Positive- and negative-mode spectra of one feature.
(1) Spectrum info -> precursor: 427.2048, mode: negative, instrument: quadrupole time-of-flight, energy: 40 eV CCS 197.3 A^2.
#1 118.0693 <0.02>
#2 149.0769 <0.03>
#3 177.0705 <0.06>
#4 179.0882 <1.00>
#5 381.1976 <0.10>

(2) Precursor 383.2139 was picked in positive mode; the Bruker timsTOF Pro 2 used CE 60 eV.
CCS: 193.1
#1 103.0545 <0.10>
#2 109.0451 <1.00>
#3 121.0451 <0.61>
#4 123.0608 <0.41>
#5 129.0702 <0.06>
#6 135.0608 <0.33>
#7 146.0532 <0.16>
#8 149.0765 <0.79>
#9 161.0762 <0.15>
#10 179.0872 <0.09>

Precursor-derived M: 382.2066 from 427.2048 as [M+HCOO]-, 382.2066 from 383.2139 as [M+H]+.
1. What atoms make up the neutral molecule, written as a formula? C23H27FN2O2
2. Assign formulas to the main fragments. from the [M+HCOO]- precursor, 381.1976 C23H26FN2O2-, 179.0882 C11H12FO-
3. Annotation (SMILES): C1CC(C(=O)NCC(C)N2CCc3ccccc32)(c2ccc(F)cc2)CCO1
